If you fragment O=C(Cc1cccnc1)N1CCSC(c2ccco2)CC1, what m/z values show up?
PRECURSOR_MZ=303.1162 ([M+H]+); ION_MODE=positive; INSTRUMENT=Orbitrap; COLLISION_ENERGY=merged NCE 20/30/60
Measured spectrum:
strong (>30%): 79.0539 92.0491 107.0490 120.0442 209.0745 303.1166
medium (5-30%): 90.0370 93.0570 94.0648 95.0489
weak (<5%): 61.0104 81.0332
